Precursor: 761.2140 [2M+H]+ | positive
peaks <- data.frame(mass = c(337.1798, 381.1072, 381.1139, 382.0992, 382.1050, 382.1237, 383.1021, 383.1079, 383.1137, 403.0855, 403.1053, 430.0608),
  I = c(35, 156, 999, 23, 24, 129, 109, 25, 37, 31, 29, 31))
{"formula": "C17H20N2O6S", "instrument": "Bruker timsTOF Pro 2", "collision_energy": "20 eV", "ccs": "262.4"}
